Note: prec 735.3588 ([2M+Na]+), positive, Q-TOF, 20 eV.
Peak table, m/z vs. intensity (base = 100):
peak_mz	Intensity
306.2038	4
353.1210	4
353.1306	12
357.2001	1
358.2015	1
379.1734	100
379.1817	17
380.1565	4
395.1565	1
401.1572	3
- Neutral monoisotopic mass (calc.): 356.1848
- Anyone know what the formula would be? C19H24N4O3
